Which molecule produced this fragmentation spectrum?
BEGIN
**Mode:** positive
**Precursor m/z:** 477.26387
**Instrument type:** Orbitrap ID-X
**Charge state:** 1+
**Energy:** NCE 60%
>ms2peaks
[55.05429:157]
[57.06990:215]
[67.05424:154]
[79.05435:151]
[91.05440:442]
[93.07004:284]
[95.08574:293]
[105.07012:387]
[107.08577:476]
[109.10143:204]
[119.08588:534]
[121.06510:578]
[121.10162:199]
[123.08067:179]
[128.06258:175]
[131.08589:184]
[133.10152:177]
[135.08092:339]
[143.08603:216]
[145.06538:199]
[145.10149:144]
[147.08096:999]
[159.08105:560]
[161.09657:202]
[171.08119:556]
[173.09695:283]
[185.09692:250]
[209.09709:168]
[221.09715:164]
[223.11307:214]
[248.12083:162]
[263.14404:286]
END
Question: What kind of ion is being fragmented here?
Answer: [M+H]+
Question: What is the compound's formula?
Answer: C27H37FO6
Question: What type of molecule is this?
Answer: Hydroxysteroids
Question: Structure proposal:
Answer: CCCCC(=O)OC1(C(=O)CO)C(C)CC2C3CCC4=CC(=O)C=CC4(C)C3(F)C(O)CC21C
Question: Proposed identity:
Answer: Betamethasone valerate
